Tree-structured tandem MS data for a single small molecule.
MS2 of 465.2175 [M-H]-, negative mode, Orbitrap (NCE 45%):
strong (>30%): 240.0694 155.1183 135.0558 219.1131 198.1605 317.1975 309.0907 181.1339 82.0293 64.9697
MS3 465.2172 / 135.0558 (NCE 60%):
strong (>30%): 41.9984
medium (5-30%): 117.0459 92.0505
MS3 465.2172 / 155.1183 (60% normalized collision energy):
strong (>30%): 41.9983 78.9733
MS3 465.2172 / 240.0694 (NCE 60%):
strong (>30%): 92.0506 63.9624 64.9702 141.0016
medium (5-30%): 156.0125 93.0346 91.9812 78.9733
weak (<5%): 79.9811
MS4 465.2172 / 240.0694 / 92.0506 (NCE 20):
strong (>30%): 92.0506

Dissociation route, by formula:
C22H33N4O5S-, minus C15H26N2O4S gives C7H7N2O-
C22H33N4O5S-, minus C14H18N2O4S gives C8H15N2O-
C22H33N4O5S-, minus C11H19N3O2 gives C11H14NO3S-, minus C5H8O3S gives C6H6N-
Question: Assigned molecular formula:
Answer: C22H34N4O5S
Question: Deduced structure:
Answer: CCC(C)NC(=O)CN1CCN(C(=O)c2ccc(S(=O)(=O)NCC3CCCO3)cc2)CC1
